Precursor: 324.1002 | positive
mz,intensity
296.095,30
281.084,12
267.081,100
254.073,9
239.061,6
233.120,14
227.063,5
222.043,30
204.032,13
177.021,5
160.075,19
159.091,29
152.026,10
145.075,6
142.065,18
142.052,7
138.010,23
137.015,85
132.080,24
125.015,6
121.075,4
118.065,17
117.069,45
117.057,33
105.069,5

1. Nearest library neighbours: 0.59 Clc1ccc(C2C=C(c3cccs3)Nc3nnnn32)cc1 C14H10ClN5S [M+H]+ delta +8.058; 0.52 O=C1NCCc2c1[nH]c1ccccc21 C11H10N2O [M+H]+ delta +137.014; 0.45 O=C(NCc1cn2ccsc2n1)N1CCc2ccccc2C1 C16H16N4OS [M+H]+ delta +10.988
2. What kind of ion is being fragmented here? [M+H]+
3. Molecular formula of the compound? C17H14ClN5
4. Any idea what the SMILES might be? Cc1ccc(C2C=C(c3ccc(Cl)cc3)Nc3nnnn32)cc1
5. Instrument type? Orbitrap ID-X
6. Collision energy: 30% (normalized)
